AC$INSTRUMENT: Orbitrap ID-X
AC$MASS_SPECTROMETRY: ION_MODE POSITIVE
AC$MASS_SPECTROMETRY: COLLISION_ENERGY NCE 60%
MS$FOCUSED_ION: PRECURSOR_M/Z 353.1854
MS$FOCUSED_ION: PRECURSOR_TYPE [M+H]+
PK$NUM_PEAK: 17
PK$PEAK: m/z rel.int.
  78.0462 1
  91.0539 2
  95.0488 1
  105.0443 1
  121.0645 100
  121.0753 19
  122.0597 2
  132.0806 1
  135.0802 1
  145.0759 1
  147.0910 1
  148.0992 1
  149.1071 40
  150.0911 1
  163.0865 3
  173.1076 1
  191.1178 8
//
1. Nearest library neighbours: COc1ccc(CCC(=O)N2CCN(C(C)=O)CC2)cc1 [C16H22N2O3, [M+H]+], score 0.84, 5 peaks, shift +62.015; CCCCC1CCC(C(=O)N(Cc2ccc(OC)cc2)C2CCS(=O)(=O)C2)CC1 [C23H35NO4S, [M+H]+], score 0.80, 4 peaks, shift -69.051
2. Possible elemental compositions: C13H28N4O5S (+0.2 ppm), C21H24N2O3 (-1.6 ppm), C14H29FN4OS2 (+4.1 ppm), C15H29ClN2O5 (+4.6 ppm); 24 CHNOPSFCl formulas within 5 ppm
3. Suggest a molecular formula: C21H24N2O3
4. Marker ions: 121.0645 = methoxybenzyl
5. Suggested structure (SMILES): COc1ccc(CCC(=O)Nc2ccc3c(c2)N(C(C)=O)CCC3)cc1
